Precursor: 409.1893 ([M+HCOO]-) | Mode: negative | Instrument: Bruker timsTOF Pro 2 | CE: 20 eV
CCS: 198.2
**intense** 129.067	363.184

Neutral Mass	364.1911
Formula	C18H25FN4O3
Fragments	363.184 C18H24FN4O3-; 129.067 C5H9N2O2-
Smiles	CC(=O)NCCC(=O)NCCC(=O)N1CCN(c2ccc(F)cc2)CC1
